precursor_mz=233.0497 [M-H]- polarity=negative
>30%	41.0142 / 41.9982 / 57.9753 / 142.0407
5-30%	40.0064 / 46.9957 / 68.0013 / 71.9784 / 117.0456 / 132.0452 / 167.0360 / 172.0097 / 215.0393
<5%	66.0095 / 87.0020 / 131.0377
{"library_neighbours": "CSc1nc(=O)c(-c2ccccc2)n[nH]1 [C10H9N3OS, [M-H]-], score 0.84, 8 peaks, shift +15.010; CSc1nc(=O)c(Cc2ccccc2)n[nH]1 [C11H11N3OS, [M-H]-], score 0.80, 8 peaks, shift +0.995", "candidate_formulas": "C7H8F2N4O3 (+2.3 ppm), C10H10N4OS (-2.4 ppm), C10H16ClO2P (-2.9 ppm), C9H14O5S (+3.3 ppm); 12 CHNOPSFCl formulas within 5 ppm", "formula": "C10H10N4OS", "neutral_losses": "H2O (water) to 215.0393", "smiles": "O=c1nc(SC)[nH]nc1-c1ccccc1N", "instrument": "Orbitrap ID-X", "collision_energy": "60% (normalized)"}
